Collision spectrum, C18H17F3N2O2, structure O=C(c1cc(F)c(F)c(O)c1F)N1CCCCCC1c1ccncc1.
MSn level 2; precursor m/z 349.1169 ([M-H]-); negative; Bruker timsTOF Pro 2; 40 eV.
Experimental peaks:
329.110:100[C18H15F2N2O2-] 349.117:43[C18H16F3N2O2-] 250.068:24[C13H10F2NO2-] 145.999:13[C6HF3O-] 128.007:12 147.006:9[C6H2F3O-] 273.047:9 222.035:9 127.000:7[C6HF2O-] 272.040:7[C14H6F2N2O2-] 301.080:6[C16H11F2N2O2-] 260.039:5
